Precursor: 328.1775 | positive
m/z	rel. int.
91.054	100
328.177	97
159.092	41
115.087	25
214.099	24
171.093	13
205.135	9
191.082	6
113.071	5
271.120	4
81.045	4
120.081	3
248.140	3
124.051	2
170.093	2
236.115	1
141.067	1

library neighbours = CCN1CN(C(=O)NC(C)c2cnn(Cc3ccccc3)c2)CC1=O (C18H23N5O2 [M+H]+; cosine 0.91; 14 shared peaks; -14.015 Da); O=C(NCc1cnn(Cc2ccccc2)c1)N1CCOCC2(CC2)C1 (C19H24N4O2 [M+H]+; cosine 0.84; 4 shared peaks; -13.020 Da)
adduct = [M+H]+
formula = C17H21N5O2
smiles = c1cn(Cc2ccc(CNC(=O)N3CC(=O)N(CC)C3)cc2)cn1
instrument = Bruker timsTOF Pro 2
collision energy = 20 eV
ccs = 189.4
